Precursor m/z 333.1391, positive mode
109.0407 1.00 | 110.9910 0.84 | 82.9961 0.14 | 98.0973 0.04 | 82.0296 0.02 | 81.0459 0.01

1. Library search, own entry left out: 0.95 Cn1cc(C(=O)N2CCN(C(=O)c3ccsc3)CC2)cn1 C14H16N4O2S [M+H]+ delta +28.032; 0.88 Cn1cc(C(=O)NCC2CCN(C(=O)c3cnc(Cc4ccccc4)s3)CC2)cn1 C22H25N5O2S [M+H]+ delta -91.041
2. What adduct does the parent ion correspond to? [M+H]+
3. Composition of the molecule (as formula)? C16H20N4O2S
4. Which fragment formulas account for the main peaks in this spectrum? 110.9910 C5H3OS+, 109.0407 C5H5N2O+, 82.9961 C4H3S+
5. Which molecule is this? 1-methyl-N-{[1-(thiophene-3-carbonyl)piperidin-4-yl]methyl}-1H-pyrazole-4-carboxamide
6. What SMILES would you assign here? Cn1cc(C(=O)NCC2CCN(C(=O)c3ccsc3)CC2)cn1
7. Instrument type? Bruker timsTOF Pro 2
8. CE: 60 eV
9. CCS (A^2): 179.2
